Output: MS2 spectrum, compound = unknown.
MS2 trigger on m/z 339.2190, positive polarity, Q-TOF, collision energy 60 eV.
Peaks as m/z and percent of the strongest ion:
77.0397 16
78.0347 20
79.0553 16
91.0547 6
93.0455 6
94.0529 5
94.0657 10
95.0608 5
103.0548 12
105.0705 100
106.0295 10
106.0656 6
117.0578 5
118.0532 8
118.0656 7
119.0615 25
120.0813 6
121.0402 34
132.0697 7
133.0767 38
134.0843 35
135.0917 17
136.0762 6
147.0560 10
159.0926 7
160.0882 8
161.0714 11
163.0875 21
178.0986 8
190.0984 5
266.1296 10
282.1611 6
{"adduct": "[M+H]+", "formula": "C20H26N4O", "smiles": "c1ccc(CNC(=O)c2ccc(N3CC(C)NC(C)C3)nc2)cc1C"}
